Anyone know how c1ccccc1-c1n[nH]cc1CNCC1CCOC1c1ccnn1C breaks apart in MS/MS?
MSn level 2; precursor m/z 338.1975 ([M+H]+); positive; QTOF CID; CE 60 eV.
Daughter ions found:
130.066: 100, 140.050: 72, 103.055: 55, 157.077: 49, 153.103: 34, 77.039: 20, 117.058: 16, 116.050: 16, 122.085: 12, 123.092: 11, 128.049: 10, 135.093: 8, 83.061: 8, 142.054: 8, 156.069: 7, 137.071: 4, 128.064: 4, 115.055: 3, 95.060: 3, 91.055: 3
